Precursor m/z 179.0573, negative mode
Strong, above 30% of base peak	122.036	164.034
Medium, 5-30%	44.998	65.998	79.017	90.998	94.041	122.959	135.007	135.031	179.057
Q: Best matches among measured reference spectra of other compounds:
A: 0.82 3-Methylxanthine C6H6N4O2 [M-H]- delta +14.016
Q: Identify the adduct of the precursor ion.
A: [M-H]-
Q: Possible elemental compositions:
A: C7H8N4O2 (-0.8 ppm), C7H16OS2 (+1.8 ppm)
Q: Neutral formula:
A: C7H8N4O2
Q: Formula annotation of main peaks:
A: 164.034 C6H4N4O2-; 135.031 C5H3N4O-; 135.007 C5HN3O2-
Q: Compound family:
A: Purines and purine derivatives
Q: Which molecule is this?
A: theophylline
Q: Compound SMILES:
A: Cn1c(=O)c2[nH]cnc2n(C)c1=O
Q: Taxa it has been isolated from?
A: Paullinia cupana, Ilex paraguariensis, Theobroma cacao, Camellia sinensis and others
Q: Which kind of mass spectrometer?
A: Orbitrap ID-X
Q: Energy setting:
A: 45% (normalized)
